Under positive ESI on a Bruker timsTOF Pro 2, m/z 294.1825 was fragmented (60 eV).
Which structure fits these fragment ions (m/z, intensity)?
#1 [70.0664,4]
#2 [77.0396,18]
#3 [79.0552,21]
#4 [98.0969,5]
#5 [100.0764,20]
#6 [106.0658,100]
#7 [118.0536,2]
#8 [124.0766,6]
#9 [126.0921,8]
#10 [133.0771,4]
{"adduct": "[M+H]+", "formula": "C15H23N3O3", "groups": "amide, alcohol, tertiary amine, pyridine, morpholine", "smiles": "C(NC(=O)c1cc(CC)ccn1)C(O)CN1CCOCC1"}
